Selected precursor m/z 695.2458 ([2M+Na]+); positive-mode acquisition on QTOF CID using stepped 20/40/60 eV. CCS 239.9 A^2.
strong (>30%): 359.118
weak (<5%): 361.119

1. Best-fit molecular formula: C20H17FN2O2
